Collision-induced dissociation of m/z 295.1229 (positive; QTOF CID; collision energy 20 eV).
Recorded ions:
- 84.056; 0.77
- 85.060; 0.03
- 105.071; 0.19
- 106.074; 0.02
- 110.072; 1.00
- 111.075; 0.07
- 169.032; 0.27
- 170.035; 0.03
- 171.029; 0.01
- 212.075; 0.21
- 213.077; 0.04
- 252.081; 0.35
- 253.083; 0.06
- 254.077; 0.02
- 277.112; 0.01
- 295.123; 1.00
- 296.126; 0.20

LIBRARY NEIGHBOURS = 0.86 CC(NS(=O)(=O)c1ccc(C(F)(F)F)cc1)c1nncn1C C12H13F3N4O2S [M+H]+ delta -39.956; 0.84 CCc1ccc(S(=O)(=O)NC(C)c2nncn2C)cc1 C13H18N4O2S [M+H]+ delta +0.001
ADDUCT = [M+H]+
NEUTRAL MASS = 294.1150
FORMULA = C13H18N4O2S
FRAGMENTS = 212.075 C10H14NO2S+; 169.032 C8H9O2S+; 110.072 C5H8N3+; 105.071 C8H9+; 84.056 C3H6N3+
SMILES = Cc1ccc(C)c(S(=O)(=O)NC(C)c2nncn2C)c1
